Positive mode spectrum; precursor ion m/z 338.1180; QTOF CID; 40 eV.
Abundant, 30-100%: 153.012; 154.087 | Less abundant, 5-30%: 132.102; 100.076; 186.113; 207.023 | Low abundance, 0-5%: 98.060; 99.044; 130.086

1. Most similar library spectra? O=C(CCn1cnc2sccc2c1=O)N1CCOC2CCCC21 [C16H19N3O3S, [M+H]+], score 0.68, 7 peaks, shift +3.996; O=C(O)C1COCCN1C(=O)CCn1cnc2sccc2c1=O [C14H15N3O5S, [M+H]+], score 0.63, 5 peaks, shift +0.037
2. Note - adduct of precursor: [M+H]+
3. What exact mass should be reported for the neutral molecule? 337.1096
4. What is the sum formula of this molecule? C15H19N3O4S
5. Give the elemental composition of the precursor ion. C15H20N3O4S+
6. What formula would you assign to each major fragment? 207.023 C9H7N2O2S+, 186.113 C9H16NO3+, 154.087 C8H12NO2+, 153.012 C6H5N2OS+, 132.102 C6H14NO2+, 100.076 C5H10NO+, 99.044 C5H7O2+, 98.060 C5H8NO+
7. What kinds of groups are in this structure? amide, methoxy, morpholine, thiophene, pyrimidine
8. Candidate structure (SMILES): C(Cn1cnc2sccc2c1=O)C(=O)N1CCOCC1COC
